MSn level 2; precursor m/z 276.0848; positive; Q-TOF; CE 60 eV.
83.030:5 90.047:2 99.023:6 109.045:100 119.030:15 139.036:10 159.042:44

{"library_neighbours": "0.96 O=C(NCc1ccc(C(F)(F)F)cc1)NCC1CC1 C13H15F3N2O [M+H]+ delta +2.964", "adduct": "[M+H]+", "candidate_formulas": "C7H18NO8P (+1.9 ppm), C12H12F3NO3 (+2.2 ppm), C9H19ClFNO3S (+6.2 ppm); 29 CHNOPSFCl formulas within 10 ppm", "formula": "C12H12F3NO3", "fragments": "159.042 C8H6F3+; 119.030 C8H4F+; 109.045 C7H6F+; 99.023 C8H3+", "smiles": "O=C(CNC(=O)Cc1ccc(C(F)(F)F)cc1)OC"}
